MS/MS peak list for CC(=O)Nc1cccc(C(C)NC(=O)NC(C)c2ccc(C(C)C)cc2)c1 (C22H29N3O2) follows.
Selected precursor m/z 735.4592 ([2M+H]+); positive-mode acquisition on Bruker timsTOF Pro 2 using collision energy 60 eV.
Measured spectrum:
m/z | Height | ion
--- | --- | ---
105.0682 | 3 | C8H9+
119.0854 | 4 | C9H11+
147.1167 | 59 | C11H15+
162.0918 | 100 | C10H12NO+
163.0852 | 7 | C9H11N2O+
205.0962 | 12 | C11H13N2O2+
CCS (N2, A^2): 278.6
